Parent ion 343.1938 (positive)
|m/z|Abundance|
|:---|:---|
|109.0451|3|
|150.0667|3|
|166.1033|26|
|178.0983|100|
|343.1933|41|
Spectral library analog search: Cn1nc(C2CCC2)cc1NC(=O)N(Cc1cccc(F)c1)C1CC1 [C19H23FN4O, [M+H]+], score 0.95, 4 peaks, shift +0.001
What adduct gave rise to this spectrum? [M+H]+
What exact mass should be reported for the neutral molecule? 342.1856
Possible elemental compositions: C17H28FN2O2P (-2.1 ppm), C19H23FN4O (+2.7 ppm), C15H32Cl2N2O2 (+7.1 ppm); 41 CHNOPSFCl formulas within 10 ppm
Which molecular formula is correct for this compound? C19H23FN4O
From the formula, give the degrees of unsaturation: 10
Connectivity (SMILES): c1ccc(F)c(CN(C(=O)Nc2cc(C3CCC3)nn2C)C2CC2)c1
What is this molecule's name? 3-(3-cyclobutyl-1-methyl-1H-pyrazol-5-yl)-1-cyclopropyl-1-[(2-fluorophenyl)methyl]urea
MS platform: Bruker timsTOF Pro 2
CE: 20 eV
CCS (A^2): 187.5
